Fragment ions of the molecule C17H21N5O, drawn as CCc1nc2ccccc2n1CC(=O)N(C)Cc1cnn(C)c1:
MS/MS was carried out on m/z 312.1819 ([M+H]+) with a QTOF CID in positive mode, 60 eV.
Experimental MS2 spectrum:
| m/z | rel. int. | ion |
|---|---|---|
| 92.050 | 42 |  |
| 95.061 | 999 | C5H7N2+ |
| 119.061 | 62 | C7H7N2+ |
| 131.062 | 121 | C8H7N2+ |
| 132.069 | 116 | C8H8N2+ |
| 144.069 | 48 | C9H8N2+ |
| 145.077 | 120 | C9H9N2+ |
| 147.092 | 390 | C9H11N2+ |
| 159.092 | 960 | C10H11N2+ |
| 187.088 | 26 | C11H11N2O+ |
| 218.129 | 33 | C12H16N3O+ |
CCS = 174.9
